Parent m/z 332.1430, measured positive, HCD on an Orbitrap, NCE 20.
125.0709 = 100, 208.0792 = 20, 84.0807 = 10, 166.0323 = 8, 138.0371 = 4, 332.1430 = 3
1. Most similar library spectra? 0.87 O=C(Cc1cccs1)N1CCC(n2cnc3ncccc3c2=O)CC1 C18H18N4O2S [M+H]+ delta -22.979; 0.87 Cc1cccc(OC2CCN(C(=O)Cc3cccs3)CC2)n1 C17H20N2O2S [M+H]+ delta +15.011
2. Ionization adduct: [M+H]+
3. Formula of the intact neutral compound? C17H21N3O2S
4. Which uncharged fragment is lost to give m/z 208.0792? C6H8N2O
5. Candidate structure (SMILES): Cc1cc(OC2CCN(C(=O)Cc3ccsc3)CC2)nc(C)n1
